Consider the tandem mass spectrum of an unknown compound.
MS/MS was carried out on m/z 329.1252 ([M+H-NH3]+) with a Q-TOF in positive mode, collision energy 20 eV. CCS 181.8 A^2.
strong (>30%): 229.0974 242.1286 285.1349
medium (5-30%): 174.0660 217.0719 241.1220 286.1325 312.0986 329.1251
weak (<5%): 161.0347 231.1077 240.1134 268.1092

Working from [M+H-NH3]+: M = 329.1252 + 16.0193 = 345.1445 Da.
54 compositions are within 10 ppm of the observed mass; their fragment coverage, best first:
C16H19N5O4 +2.2 ppm, 91%
C10H20N9O3P +5.2 ppm, 90%
C12H23F3N3O3P +4.5 ppm, 89%
Formula C16H19N5O4 matches the most product ion signal (+2.2 ppm, 10 rings plus double bonds).
The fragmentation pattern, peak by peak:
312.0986 C16H14N3O4+, loss of ammonia (H3N)
285.1349 C15H17N4O2+, loss of CO2
268.1092 C15H14N3O2+, loss of CH3NO2
242.1286 C14H16N3O+, loss of C2HNO3
229.0974 C13H13N2O2+, loss of C3H4N2O2
217.0719 C10H9N4O2+, loss of C6H8O2
174.0660 C9H8N3O+, loss of C7H9NO3
Result: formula C16H19N5O4, SMILES NC(=O)C(NC(=O)c1ccc2c(c1)[nH]c(=O)n2C1CCCC1)C(N)=O
